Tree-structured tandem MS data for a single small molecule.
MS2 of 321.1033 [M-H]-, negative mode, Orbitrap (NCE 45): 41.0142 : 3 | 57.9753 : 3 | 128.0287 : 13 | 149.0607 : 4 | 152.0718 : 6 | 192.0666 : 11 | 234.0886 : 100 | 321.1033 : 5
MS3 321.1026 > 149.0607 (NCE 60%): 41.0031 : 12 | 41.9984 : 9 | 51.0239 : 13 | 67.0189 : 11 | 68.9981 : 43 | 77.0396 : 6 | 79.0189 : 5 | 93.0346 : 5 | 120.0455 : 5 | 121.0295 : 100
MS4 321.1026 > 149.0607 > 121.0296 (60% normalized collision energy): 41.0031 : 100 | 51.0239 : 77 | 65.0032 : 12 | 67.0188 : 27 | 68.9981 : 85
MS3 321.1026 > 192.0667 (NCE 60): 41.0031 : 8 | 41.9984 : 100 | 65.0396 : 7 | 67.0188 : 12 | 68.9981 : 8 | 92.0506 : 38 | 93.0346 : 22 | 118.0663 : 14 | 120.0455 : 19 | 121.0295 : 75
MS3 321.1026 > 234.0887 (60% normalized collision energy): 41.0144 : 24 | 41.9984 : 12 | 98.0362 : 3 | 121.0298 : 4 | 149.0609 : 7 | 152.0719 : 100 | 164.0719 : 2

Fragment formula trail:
C14H17N4O3S- -(C5H8N4OS)-> C9H9O2- -(C2H4)-> C7H5O2-
C14H17N4O3S- -(C4H7N3S)-> C10H10NO3-
Formula	C14H18N4O3S
Smiles	CCc1nnc(NC(=O)CN2C(=O)C3CCCCC3C2=O)s1
Name	2-(1,3-dioxo-octahydro-1H-isoindol-2-yl)-N-(5-ethyl-1,3,4-thiadiazol-2-yl)acetamide
